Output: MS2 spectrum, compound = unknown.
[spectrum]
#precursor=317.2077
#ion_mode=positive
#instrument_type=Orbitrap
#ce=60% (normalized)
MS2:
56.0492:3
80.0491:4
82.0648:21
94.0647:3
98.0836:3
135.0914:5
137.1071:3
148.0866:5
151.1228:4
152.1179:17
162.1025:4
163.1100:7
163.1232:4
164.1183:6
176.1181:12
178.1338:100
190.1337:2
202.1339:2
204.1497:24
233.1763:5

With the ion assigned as [M+H]+, the free molecule has mass 317.2077 - 1.0073 = 316.2004.
Against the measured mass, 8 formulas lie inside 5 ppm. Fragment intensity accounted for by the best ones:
C16H32N2S2 -0.8 ppm, 17%
C15H28N2O5 +1.9 ppm, 17%
C16H24N6O -2.3 ppm, 86%
Checked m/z 178.1338 again - fits C10H16N3+ under C16H24N6O, nothing fits under C16H32N2S2.
Preferred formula C16H24N6O -- -2.3 ppm, RDBE 8, strongest fragment support.
Assigned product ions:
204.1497 C12H18N3+, loss of C4H7N3O
178.1338 C10H16N3+, loss of C6H9N3O
176.1181 C10H14N3+, loss of C6H11N3O
152.1179 C8H14N3+, loss of C8H11N3O
82.0648 C5H8N+, loss of C11H17N5O
Substructures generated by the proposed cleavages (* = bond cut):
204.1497 *CCN(CC*)c1nc(C)nc(C)c1CC
152.1179 *N(*)c1nc(C)nc(C)c1CC
The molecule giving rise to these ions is CCc1c(C)nc(C)nc1N1CCN(Cc2nnc(C)o2)CC1 (C16H24N6O).
